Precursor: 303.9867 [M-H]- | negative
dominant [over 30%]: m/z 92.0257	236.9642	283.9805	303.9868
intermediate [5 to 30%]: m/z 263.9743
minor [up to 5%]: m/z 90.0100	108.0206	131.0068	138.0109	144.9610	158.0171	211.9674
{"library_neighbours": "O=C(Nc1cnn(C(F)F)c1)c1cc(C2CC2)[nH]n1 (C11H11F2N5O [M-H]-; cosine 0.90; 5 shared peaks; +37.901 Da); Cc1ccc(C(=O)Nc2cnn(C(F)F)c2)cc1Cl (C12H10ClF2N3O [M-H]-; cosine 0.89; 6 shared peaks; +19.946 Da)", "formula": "C11H7Cl2F2N3O", "fragments": "283.9805 C11H5Cl2FN3O-, 263.9743 C11H4Cl2N3O-, 236.9642 C10H3Cl2N2O-, 158.0171 C5H2F2N3O-, 92.0257 C4H2N3-", "rdbe": "8", "groups": "amide; benzene ring; pyrazole; aryl chloride", "smiles": "O=C(Nc1cnn(C(F)F)c1)c1cc(Cl)cc(Cl)c1", "instrument": "Bruker timsTOF Pro 2", "collision_energy": "stepped 20/40/60 eV", "ccs": "161.3"}
